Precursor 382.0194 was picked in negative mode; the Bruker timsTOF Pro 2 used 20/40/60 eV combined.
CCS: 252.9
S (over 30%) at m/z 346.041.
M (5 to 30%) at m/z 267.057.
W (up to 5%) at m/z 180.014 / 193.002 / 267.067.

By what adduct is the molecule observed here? [M+Cl]-. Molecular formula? C16H14ClN3O2S. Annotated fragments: 346.041 C16H13ClN3O2S-. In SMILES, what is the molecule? CS(=O)(=O)c1ccc2ncnc(NCc3ccc(Cl)cc3)c2c1.
